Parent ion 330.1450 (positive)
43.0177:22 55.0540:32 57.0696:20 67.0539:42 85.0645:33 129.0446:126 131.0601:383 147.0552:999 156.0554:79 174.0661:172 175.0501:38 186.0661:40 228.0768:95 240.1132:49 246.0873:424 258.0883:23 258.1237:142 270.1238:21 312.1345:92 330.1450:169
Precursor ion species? [M+H]+. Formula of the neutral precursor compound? C17H19N3O4. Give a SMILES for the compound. C1COCCC1N(CCC(=O)O)C(=O)c1nccc2cccnc12. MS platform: Orbitrap ID-X. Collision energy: stepped or merged NCE 20/30/60.
